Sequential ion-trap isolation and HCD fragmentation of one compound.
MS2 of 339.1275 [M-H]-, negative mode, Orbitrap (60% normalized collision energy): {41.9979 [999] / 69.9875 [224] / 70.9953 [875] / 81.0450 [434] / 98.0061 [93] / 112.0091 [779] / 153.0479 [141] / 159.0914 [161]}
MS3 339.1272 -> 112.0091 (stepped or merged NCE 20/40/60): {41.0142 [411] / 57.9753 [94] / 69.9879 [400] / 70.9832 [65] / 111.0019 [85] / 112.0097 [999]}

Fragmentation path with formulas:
C18H19N4OS- -(C14H15N2O)-> C4H4N2S-
Question: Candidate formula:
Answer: C18H20N4OS
Question: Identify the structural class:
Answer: Organoheterocyclic compounds > Indoles and derivatives > Indoles
Question: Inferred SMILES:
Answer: Cc1nc(NC2CC2)sc1C(=O)NCCc1c[nH]c2ccccc12
